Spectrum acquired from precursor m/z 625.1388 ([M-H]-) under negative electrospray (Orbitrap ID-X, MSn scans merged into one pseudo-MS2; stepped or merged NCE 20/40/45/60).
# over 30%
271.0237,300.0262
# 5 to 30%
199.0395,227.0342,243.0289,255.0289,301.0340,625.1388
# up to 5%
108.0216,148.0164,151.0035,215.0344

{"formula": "C27H30O17", "fragments": "301.0340 C15H9O7-, 300.0262 C15H8O7-, 271.0237 C14H7O6-, 255.0289 C14H7O5-, 151.0035 C7H3O4-, 148.0164 C8H4O3-, 108.0216 C6H4O2-", "diagnostic_ions": "151.0035 = flavonoid A-ring RDA ion (1,3A-)", "rdbe": "13", "class": "Flavonoids / Flavonoid glycosides", "groups": "phenol, alcohol, glycoside, benzene ring", "name": "Baimaside", "smiles": "C1(OC2OC(CO)C(O)C(O)C2O)C(Oc2c(-c3ccc(O)c(O)c3)oc3cc(O)cc(O)c3c2=O)OC(CO)C(O)C1O", "reported_from": "Equisetum arvense, Warburgia stuhlmannii, Thevetia peruviana and 13 more"}
